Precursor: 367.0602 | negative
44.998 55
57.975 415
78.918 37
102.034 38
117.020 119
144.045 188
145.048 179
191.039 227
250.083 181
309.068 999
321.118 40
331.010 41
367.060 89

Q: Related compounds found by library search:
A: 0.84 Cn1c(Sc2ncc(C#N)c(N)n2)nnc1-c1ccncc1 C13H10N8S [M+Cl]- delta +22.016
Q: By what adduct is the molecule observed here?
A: [M+Cl]-
Q: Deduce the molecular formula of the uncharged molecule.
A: C13H12F4N4O2
Q: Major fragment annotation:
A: 191.039 C5H5F2N4O2-
Q: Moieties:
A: amide, benzene ring, trifluoromethyl, aryl fluoride
Q: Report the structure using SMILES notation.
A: Cn1c(C(F)(F)F)nn(CC(=O)NCc2ccc(F)cc2)c1=O
Q: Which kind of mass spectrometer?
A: Orbitrap ID-X
Q: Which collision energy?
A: stepped or merged NCE 15/20/60
